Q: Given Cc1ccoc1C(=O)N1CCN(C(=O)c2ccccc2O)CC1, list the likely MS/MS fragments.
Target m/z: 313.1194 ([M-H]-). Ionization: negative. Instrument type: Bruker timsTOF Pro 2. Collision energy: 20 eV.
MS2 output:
tall, above 30% of base peak	313.120 [C17H17N2O4-],193.098 [C10H13N2O2-],162.057 [C9H8NO2-],125.025
medium, 5-30%	187.087 [C11H11N2O-],81.035 [C5H5O-]
short, below 5%	188.072 [C11H10NO2-],124.040 [C6H6NO2-]
Collision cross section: 178.6
